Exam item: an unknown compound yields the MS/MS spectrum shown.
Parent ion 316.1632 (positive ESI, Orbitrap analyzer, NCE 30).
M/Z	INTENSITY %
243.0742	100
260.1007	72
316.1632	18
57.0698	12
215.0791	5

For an [M+H]+ ion, the uncharged species has mass 316.1632 - 1.0073 = 315.1559 Da.
Accurate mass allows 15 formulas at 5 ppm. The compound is C15H20F3N3O (+0.2 ppm, 6 rings plus double bonds).
Product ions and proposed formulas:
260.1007 C11H13F3N3O+, loss of butene (C4H8)
243.0742 C11H10F3N2O+, loss of C4H11N
215.0791 C10H10F3N2+, loss of C5H11NO
57.0698 C4H9+, loss of C11H12F3N3O; butyl cation
Fragment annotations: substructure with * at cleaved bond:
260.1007 *NC(=O)C1CCN(c2cccc(C(F)(F)F)n2)C1
243.0742 *C(=O)C1CCN(c2cccc(C(F)(F)F)n2)C1
215.0791 *C1CCN(c2cccc(C(F)(F)F)n2)C1
57.0698 *C(C)(C)C
Solution: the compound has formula C15H20F3N3O and SMILES CC(C)(C)NC(=O)C1CCN(c2cccc(C(F)(F)F)n2)C1.
Caveat: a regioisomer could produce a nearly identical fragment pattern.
